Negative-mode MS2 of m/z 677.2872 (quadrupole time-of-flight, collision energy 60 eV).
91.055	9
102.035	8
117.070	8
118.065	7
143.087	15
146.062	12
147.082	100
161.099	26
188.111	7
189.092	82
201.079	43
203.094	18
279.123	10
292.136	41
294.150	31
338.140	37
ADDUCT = [2M-H]-
NEUTRAL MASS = 339.1471
FORMULA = C20H21NO4
NAME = 2-{N-benzyl-1-[3-(oxolan-3-yl)phenyl]formamido}acetic acid
SMILES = c1cccc(CN(CC(=O)O)C(=O)c2cccc(C3CCOC3)c2)c1
